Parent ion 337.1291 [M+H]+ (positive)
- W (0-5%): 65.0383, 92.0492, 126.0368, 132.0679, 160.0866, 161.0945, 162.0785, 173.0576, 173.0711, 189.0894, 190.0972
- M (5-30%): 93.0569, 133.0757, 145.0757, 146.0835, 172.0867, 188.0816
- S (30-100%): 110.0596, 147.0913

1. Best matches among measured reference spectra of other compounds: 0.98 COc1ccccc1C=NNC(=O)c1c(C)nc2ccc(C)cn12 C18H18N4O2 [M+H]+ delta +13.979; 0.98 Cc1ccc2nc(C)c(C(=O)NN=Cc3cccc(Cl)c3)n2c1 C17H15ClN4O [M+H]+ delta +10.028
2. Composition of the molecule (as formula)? C18H16N4O3
3. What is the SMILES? Cc1ccn2c(C(=O)NN=Cc3ccc4c(c3)OCO4)c(C)nc2c1
4. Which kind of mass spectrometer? Orbitrap ID-X
5. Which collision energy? NCE 60%
